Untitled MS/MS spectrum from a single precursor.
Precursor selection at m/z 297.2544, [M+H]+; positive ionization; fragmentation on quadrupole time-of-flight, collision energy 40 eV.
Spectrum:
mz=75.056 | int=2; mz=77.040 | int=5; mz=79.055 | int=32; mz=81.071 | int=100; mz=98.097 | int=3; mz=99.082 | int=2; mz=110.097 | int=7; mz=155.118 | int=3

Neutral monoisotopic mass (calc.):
296.2464
Give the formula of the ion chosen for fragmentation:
C17H33N2O2+
Can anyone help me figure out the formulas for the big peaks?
110.097 C7H12N+; 98.097 C6H12N+; 81.071 C6H9+; 79.055 C6H7+; 77.040 C6H5+
What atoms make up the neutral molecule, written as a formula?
C17H32N2O2
Rings/DBs:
3
Structure, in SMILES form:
CC(C)COC1CC(N(CC(N)=O)C2CCCC2)C1(C)C
